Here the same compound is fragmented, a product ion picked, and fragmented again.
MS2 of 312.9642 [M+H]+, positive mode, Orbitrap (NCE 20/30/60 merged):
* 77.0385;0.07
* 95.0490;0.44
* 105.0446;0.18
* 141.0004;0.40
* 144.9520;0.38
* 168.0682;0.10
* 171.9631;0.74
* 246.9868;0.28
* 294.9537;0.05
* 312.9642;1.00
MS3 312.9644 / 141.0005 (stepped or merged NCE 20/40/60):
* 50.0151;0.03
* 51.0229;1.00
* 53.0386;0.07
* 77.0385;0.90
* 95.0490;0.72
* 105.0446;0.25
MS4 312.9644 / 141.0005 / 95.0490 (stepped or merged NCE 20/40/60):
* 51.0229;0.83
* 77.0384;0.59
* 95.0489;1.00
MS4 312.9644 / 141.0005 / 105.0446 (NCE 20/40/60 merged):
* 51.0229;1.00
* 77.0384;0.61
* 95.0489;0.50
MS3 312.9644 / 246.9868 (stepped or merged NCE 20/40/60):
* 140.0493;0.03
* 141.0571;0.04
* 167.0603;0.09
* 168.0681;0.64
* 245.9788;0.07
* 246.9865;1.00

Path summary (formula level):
C11H10BrN2O2S+, minus C5H5BrN2 gives C6H5O2S+
formula	C11H9BrN2O2S
smiles	O=S(=O)(Nc1ccc(Br)cn1)c1ccccc1
